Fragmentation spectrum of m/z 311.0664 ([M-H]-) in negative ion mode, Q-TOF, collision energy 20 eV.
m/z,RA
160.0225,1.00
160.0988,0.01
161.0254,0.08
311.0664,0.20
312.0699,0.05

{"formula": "C17H13FN2OS", "precursor_ion": "C17H12FN2OS-", "rdbe": "12", "smiles": "Cc1ccc(F)cc1NC(=O)c1cnc(-c2ccccc2)s1"}
